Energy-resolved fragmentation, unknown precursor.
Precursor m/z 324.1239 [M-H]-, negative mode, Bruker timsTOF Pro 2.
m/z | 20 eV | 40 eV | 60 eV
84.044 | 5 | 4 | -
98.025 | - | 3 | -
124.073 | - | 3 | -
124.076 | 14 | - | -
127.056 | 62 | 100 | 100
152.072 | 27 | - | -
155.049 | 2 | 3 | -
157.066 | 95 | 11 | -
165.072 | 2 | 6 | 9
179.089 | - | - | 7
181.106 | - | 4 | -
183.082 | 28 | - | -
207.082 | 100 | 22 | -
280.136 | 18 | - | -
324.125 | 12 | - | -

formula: C19H19NO4
smiles: O=C(O)C1(C(=O)N2CC(OCc3cccc4ccccc34)C2)CC1
